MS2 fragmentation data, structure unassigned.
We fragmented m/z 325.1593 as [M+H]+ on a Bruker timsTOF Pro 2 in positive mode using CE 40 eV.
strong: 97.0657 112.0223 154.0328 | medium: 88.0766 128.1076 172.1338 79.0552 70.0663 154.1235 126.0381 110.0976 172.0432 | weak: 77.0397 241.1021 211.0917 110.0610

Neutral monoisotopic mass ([M+H]+): 325.1593 - 1.0073 = 324.1520 Da
Mass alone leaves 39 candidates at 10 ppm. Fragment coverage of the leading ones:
C16H24N2O3S +3.9 ppm, 100%
C10H25N6O2PS +7.1 ppm, 100%
C11H22F2N6OS -7.3 ppm, 97%
C9H21FN8O2S +8.6 ppm, 100%
Tie-break: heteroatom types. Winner C16H24N2O3S (+3.9 ppm, RDBE 6); runner-up C10H25N6O2PS needs more element kinds.
Major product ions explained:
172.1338 C9H18NO2+, loss of C7H7NOS
154.0328 C7H8NOS+, loss of C9H17NO2
128.1076 C7H14NO+, loss of C9H11NO2S
112.0223 C5H6NS+, loss of C11H19NO3
97.0657 C6H9O+, loss of C10H16N2O2S
88.0766 C4H10NO+, loss of C12H15NO2S
79.0552 C6H7+, loss of C10H18N2O3S
For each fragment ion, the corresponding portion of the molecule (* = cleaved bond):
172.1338 *N1CC(C)OC2(CCCOC2)C1
154.0328 *C(=O)CCc1scnc1C
112.0223 *Cc1scnc1C
97.0657 *CC1(*)CCCOC1
Our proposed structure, O=C(CCc1scnc1C)N1CC(C)OC2(CCCOC2)C1, matches the formula C16H24N2O3S.
